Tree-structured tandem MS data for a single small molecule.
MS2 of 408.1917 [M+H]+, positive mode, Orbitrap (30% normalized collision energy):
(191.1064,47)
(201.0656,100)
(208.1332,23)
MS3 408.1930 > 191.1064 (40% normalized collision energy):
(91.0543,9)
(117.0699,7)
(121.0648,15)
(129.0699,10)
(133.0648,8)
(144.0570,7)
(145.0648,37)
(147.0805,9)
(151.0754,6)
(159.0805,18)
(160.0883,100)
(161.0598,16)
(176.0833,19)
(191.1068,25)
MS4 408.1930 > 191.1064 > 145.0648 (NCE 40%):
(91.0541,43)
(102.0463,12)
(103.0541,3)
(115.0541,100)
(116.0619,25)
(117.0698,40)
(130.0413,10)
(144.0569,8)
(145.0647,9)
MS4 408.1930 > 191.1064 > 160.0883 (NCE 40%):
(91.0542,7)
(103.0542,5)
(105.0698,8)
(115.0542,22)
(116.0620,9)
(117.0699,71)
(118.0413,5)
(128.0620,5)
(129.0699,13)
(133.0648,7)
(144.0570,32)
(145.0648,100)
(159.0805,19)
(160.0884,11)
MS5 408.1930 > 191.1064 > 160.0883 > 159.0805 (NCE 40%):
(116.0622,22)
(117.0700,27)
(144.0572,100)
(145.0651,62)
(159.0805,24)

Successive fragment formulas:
C23H26N3O4+ -(C11H11N3O2)-> C12H15O2+ -(C2H6O)-> C10H9O+
C23H26N3O4+ -(C11H11N3O2)-> C12H15O2+ -(CH3O)-> C11H12O+ -(H)-> C11H11O+
Anyone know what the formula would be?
C23H25N3O4
Best-matching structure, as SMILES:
COc1ccc(C2CCCN2C(=O)CCc2nc(=O)c3ccccc3[nH]2)cc1OC
